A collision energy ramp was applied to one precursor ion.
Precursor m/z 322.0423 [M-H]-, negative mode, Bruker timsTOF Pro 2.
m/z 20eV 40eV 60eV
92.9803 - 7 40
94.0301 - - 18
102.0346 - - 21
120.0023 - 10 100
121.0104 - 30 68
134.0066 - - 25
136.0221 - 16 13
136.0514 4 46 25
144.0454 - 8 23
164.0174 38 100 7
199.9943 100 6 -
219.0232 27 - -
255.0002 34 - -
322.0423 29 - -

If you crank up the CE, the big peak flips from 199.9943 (C8H7ClNOS-) to 120.0023 (C7H4S-).
So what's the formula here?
C14H14ClN3O2S
2D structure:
O=C(NCc1nc(C2CC2)no1)C1CC1c1ccc(Cl)s1
